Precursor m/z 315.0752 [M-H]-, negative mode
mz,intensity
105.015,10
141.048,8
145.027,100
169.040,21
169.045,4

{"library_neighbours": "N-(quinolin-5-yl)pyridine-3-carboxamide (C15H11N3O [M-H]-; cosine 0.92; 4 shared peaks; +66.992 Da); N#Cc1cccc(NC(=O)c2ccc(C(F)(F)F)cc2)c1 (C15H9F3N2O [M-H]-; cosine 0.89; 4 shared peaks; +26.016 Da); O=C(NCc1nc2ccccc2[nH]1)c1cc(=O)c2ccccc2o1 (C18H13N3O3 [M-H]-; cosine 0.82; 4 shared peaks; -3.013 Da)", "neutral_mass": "316.0823", "formula": "C17H11F3N2O", "precursor_ion": "C17H10F3N2O-", "fragments": "169.040 C10H5N2O-; 145.027 C7H4F3-", "groups": "amide; benzene ring; pyridine; trifluoromethyl", "smiles": "n1ccc2c(NC(=O)c3cccc(C(F)(F)F)c3)cccc2c1", "instrument": "Bruker timsTOF Pro 2", "collision_energy": "60 eV", "ccs": "167.7"}
